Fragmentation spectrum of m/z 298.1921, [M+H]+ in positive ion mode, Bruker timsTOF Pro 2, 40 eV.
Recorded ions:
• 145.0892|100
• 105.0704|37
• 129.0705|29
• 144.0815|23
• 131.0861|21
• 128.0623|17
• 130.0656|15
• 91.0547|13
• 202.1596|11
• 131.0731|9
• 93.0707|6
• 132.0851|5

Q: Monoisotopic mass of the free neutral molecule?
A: 297.1841
Q: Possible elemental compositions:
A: C18H23N3O (+2.4 ppm), C8H24FN9S (-3.8 ppm), C13H23F4N3 (+6.8 ppm), C13H29FNO3P (-7.0 ppm); 15 CHNOPSFCl formulas within 10 ppm
Q: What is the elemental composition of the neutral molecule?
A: C18H23N3O
Q: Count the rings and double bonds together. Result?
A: 9
Q: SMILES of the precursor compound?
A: CC(C)CN(C(=O)c1ccc(Cn2ccnc2)cc1)C1CC1
